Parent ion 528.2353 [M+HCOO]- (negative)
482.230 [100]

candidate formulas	C22H29F4N7O (+0.3 ppm), C26H33N3O6 (+0.3 ppm), C21H40Cl2FN5S (+1.1 ppm), C20H39Cl2N5O4 (-1.7 ppm), C14H36F3N9O2S2 (-3.0 ppm); 85 CHNOPSFCl formulas within 5 ppm
formula	C26H33N3O6
fragments	482.230 C26H32N3O6-
rdbe	12
smiles	CCOC(=O)c1c(C)[nH]c(C(=O)N2CCC(C(C)C(=O)NCc3ccc4c(c3)OCO4)CC2)c1C
instrument	Orbitrap ID-X
collision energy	15% (normalized)
